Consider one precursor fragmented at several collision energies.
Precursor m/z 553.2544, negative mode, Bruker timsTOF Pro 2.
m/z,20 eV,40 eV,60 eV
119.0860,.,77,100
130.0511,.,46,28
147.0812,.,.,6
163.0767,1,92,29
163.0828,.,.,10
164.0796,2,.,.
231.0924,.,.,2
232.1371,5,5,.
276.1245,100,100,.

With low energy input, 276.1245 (C15H18NO4-) is the prominent product ion; with high energy input, 119.0860 (C9H11-) is.
- So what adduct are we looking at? [2M-H]-
- Major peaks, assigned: 276.1245 C15H18NO4-, 130.0511 C5H8NO3-, 119.0860 C9H11-
- Formula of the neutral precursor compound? C15H19NO4
- What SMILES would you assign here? CCC(C(=O)N1CCOCC1C(=O)O)c1ccccc1
